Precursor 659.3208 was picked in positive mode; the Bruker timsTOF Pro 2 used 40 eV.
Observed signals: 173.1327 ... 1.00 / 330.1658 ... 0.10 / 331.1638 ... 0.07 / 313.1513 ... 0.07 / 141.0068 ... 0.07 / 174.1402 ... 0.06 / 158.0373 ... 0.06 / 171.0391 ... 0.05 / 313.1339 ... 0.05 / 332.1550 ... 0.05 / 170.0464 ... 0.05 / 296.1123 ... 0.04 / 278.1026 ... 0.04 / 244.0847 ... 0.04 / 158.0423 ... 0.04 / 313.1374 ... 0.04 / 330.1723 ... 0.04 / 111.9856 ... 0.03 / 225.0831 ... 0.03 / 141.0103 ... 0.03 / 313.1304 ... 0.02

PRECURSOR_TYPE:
[2M+H]+
Neutral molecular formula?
C18H23N3OS
Deduced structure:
Cc1cccc(C2CCCCN2C(=O)c2csc(CN)n2)c1C
